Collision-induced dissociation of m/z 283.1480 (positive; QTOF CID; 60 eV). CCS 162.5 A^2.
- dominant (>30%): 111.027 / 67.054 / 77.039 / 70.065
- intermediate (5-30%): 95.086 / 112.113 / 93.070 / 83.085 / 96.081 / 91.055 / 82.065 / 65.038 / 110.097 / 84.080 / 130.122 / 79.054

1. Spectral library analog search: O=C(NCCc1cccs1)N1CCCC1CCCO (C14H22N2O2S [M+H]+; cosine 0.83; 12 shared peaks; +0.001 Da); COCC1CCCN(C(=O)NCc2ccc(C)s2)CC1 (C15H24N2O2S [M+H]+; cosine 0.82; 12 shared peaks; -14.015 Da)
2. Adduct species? [M+H]+
3. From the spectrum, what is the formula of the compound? C14H22N2O2S
4. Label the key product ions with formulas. 112.113 C7H14N+, 111.027 C6H7S+, 95.086 C7H11+, 93.070 C7H9+, 83.085 C6H11+, 77.039 C6H5+, 70.065 C4H8N+, 67.054 C5H7+
5. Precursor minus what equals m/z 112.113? C7H9NO2S
6. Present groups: alcohol; urea; thiophene
7. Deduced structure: O=C(NCCc1ccsc1)N1CCCC(CO)CC1
